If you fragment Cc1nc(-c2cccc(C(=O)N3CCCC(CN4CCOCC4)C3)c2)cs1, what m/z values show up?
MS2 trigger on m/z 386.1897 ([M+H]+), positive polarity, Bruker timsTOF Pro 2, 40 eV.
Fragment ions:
100.076, 5 "C5H10NO+" / 174.038, 12 "C10H8NS+" / 202.033, 100 "C11H8NOS+" / 204.030, 6 / 299.121, 3 "C17H19N2OS+" / 386.189, 6 "C21H28N3O2S+"
